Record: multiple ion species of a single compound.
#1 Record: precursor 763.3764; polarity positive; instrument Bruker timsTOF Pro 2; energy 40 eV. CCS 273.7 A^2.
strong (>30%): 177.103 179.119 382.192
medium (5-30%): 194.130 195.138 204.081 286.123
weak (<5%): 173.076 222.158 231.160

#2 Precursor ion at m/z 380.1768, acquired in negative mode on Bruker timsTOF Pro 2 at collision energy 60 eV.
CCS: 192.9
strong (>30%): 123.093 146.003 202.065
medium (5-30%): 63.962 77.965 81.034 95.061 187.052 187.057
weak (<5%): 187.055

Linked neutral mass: 381.1846 from 763.3764 as [2M+H]+, 381.1841 from 380.1768 as [M-H]-
Question: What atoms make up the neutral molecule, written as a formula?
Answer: C17H27N5O3S
Question: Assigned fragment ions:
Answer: from the [2M+H]+ precursor, 194.130 C10H16N3O+; 179.119 C10H15N2O+; 177.103 C10H13N2O+
Question: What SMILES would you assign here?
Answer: CCn1cc(C2OCCCC2NS(=O)(=O)c2cn(CC(C)C)cn2)cn1
Question: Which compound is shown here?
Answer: N-[(2R,3S)-2-(1-ethyl-1H-pyrazol-4-yl)oxan-3-yl]-1-(2-methylpropyl)-1H-imidazole-4-sulfonamide
